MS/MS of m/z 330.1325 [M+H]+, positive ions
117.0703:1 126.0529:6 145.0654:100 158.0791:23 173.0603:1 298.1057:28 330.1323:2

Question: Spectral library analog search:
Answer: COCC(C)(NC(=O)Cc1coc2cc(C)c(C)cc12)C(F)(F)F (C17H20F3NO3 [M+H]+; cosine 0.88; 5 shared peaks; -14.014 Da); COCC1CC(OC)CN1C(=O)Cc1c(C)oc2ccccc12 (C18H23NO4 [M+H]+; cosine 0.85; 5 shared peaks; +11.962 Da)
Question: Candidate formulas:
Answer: C16H18F3NO3 (+4.1 ppm), C11H19N7O3S (-5.4 ppm), C12H25Cl2N3O3 (-6.3 ppm); 48 CHNOPSFCl formulas within 10 ppm
Question: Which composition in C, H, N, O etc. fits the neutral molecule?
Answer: C16H18F3NO3
Question: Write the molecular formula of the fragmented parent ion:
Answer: C16H19F3NO3+
Question: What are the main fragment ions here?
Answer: 298.1057 C15H15F3NO2+; 158.0791 C5H11F3NO+; 126.0529 C4H7F3N+
Question: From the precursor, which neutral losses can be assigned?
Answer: CH4O (methanol) to 298.1057
Question: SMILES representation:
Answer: COCCN(CC(F)(F)F)C(=O)C(C)c1cc2ccccc2o1
Question: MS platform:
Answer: Bruker timsTOF Pro 2
Question: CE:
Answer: 20 eV
